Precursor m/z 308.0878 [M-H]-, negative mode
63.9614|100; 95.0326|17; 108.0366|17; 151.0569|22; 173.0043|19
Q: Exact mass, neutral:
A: 309.0947
Q: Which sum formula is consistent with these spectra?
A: C14H16FN3O2S
Q: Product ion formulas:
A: 63.9614 O2S-
Q: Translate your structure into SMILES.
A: CN(C)c1ncccc1NS(=O)(=O)Cc1ccc(F)cc1
Q: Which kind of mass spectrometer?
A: Bruker timsTOF Pro 2
Q: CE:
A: 40 eV
Q: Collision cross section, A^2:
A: 176.3
